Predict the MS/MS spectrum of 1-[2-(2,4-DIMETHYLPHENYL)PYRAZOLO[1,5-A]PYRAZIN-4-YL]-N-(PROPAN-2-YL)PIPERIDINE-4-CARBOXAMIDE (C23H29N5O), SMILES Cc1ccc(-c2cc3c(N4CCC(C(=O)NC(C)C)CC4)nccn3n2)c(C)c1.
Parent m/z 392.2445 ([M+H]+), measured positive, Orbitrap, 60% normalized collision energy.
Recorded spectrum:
# Mass|rel. int.
95.0487|2
120.0552|23
146.0709|6
174.1025|4
184.0868|3
239.1293|3
251.1293|100
277.1455|12
303.1608|3
305.1766|20
332.1875|3
333.1716|8
